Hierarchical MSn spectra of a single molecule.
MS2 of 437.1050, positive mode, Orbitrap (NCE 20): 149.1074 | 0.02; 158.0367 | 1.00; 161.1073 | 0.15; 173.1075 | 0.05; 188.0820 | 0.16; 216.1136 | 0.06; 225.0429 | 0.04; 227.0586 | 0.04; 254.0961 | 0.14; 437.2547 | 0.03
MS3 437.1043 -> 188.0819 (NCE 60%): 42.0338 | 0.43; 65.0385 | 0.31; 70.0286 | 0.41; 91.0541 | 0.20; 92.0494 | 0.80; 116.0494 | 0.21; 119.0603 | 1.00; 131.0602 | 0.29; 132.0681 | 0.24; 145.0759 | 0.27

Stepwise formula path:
C19H22ClN4O4S+ -(C9H12ClNO3S)-> C10H10N3O+
{"adduct": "[M+H]+", "formula": "C19H21ClN4O4S", "smiles": "COc1ccc(Cl)cc1NC(=O)NCCN1c2ccccc2N(C2CC2)S1(=O)=O"}
